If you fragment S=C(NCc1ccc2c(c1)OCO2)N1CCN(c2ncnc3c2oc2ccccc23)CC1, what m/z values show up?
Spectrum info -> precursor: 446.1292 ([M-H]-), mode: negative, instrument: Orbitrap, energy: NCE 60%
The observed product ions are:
tall (over 30%) | 184.0514 [C10H6N3O-]
medium (5 to 30%) | 253.1092 [C14H13N4O-]
short (up to 5%) | 118.0297 [C7H4NO-]	187.0514
